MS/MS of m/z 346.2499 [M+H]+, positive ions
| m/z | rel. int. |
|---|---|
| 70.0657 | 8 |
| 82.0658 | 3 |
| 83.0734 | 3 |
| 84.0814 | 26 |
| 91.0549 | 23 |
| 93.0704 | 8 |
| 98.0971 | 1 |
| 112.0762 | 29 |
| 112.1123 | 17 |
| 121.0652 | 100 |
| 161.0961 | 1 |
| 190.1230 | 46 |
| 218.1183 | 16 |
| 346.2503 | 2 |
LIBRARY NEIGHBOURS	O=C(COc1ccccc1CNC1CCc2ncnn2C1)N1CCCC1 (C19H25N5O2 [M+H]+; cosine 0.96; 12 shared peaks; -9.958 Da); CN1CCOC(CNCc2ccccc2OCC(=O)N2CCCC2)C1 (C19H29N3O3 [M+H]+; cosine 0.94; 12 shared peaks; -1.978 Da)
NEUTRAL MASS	345.2416
FORMULA	C20H31N3O2
SMILES	CN1CCCC(CNCc2ccccc2OCC(=O)N2CCCC2)C1
NAME	2-[2-({[(1-methylpiperidin-3-yl)methyl]amino}methyl)phenoxy]-1-(pyrrolidin-1-yl)ethan-1-one
INSTRUMENT	Bruker timsTOF Pro 2
COLLISION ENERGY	40 eV
CCS	184.4
